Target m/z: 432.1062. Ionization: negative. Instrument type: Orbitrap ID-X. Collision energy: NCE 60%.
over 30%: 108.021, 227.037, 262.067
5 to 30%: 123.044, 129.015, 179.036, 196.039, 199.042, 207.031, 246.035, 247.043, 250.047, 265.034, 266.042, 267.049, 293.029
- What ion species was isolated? [M-H]-
- Which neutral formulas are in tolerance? C22H18F3NO5 (-0.5 ppm), C11H21ClFN7O8 (+2.4 ppm), C12H20Cl2F3N9O (+3.4 ppm); 110 CHNOPSFCl formulas within 5 ppm
- Neutral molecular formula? C22H18F3NO5
- Top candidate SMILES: COc1cccc(Oc2ccc(C(F)(F)F)cc2NC(=O)c2ccc(O)c(OC)c2)c1
- Identity: 4-hydroxy-3-methoxy-N-[2-(3-methoxyphenoxy)-5-(trifluoromethyl)phenyl]benzamide
